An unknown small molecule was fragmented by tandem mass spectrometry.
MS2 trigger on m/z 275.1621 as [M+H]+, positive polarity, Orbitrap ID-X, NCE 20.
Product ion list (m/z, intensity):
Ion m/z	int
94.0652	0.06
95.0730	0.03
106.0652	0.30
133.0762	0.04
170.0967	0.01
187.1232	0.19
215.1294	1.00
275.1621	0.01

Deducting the [M+H]+ adduct from the precursor gives 275.1621 - 1.0073 = 274.1548 Da.
The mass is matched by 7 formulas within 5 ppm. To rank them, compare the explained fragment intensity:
C13H18N6O +2.2 ppm, 100%
C10H19FN6O2 -1.9 ppm, 36%
C11H23N4O2P -3.8 ppm, 36%
C13H26N2S2 +3.9 ppm, 6%
Highest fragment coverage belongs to C13H18N6O, which deviates by +2.2 ppm and has RDBE 8.
Observed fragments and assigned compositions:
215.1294 C12H15N4+, loss of CH4N2O
106.0652 C7H8N+, loss of C6H11N5O
94.0652 C6H8N+, loss of C7H11N5O
Proposed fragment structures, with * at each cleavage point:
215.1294 *C(C)(C)c1cn(CCc2cccnc2)nn1
106.0652 *CCc1cccnc1
94.0652 *Cc1cccnc1
ID: CC(C)(NC(N)=O)c1cn(CCc2cccnc2)nn1  FORMULA: C13H18N6O
